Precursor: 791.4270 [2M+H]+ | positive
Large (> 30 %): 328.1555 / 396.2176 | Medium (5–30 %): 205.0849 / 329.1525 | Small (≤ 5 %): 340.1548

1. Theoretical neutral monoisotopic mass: 395.2097
2. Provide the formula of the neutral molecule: C24H29NO4
3. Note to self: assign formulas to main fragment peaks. 396.2176 C24H30NO4+; 329.1525 C23H21O2+; 328.1555 C19H22NO4+; 205.0849 C12H13O3+
4. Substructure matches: amide; methoxy; benzene ring
5. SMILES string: COc1ccc(N(C(=O)c2ccc(OCC3CCCO3)cc2)C(C)C2CC2)cc1
6. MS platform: Bruker timsTOF Pro 2
7. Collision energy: 40 eV
8. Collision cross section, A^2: 289.0
